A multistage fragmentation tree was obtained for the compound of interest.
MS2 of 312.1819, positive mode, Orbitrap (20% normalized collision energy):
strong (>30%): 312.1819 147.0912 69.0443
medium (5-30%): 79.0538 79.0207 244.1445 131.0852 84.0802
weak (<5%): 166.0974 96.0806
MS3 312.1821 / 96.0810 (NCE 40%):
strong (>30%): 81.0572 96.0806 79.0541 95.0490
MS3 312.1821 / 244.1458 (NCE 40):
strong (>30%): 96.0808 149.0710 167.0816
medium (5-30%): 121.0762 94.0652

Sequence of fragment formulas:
C17H22N5O+, minus C11H12N4O gives C6H10N+
C17H22N5O+, minus C3H4N2 gives C14H18N3O+
{"adduct": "[M+H-H2O]+", "formula": "C17H23N5O2", "smiles": "O=C(NC1CC(Cn2cccn2)CC1O)c1[nH]ncc1C1CCC1"}
